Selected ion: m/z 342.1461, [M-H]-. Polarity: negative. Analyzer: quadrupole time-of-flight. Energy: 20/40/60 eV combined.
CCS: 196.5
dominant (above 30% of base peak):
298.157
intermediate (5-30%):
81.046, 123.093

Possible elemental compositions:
C18H21N3O4 (+0.5 ppm), C11H21N9O2S (-1.5 ppm), C10H25N5O6S (+2.4 ppm), C15H28ClF2NOS (-4.2 ppm), C12H30N3O2PS2 (+4.9 ppm); 51 CHNOPSFCl formulas within 10 ppm
Candidate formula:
C18H21N3O4
What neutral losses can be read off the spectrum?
CO2 (carbon dioxide) to 298.157
Present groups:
carboxylic acid; amide; benzene ring; pyrazole
Annotated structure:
Cc1c(C(=O)NC(C(=O)O)c2ccc3c(c2)CCO3)cnn1C(C)C
